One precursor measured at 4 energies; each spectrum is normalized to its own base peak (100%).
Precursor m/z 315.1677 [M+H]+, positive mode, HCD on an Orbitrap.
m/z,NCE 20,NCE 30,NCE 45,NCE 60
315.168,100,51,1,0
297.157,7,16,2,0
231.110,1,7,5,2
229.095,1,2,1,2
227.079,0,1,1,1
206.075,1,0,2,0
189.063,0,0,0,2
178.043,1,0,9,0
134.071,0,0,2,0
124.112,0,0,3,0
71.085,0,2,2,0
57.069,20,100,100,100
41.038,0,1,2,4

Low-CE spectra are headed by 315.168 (C16H22F3N2O+); high-CE spectra are headed by 57.069 (C4H9+).
1. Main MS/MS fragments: 297.157 C16H20F3N2+, 57.069 C4H9+
2. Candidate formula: C16H21F3N2O
3. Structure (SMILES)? CC(C)(C)C(=O)Nc1cc(C(F)(F)F)ccc1N1CCCC1
